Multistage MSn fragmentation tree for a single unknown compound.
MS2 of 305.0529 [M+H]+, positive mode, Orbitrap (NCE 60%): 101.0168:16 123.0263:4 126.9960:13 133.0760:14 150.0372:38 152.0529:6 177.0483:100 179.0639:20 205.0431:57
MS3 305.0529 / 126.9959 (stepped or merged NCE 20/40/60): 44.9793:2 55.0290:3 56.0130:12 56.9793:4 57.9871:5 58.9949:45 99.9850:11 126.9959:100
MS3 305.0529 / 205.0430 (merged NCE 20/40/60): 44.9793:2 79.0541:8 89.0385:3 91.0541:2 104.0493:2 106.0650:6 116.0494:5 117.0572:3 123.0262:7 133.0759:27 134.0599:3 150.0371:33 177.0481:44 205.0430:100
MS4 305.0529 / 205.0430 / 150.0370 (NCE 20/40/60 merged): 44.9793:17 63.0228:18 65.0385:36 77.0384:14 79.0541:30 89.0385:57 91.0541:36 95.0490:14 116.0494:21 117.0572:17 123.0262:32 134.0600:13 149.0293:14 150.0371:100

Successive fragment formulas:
C13H13N4OS2+, minus C9H10N2S gives C4H3N2OS+
C13H13N4OS2+, minus C3H4N2S gives C10H9N2OS+, minus C2HNO gives C8H8NS+
FORMULA	C13H12N4OS2
SMILES	Cc1cc(C)c2c(N)c(C(=O)Nc3nccs3)sc2n1
